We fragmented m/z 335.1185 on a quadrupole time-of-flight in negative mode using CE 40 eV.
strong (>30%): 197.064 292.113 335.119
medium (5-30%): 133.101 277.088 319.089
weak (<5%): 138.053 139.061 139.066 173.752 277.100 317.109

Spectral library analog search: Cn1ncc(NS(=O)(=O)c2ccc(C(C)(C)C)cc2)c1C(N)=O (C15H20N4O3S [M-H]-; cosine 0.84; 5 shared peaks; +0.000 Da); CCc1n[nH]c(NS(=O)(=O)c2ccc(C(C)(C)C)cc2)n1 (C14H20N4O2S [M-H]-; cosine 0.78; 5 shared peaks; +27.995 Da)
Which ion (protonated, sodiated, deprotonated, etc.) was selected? [M-H]-
Based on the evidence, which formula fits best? C15H20N4O3S
Loss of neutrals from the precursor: CHNO (isocyanic acid) to 292.113
Please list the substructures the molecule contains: amide, sulfonamide, benzene ring, pyrazole
Identity: 4-(4-tert-butylbenzenesulfonamido)-1-methyl-1H-pyrazole-3-carboxamide
Q: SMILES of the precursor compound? c1(C(C)(C)C)ccc(S(=O)(=O)Nc2cn(C)nc2C(N)=O)cc1
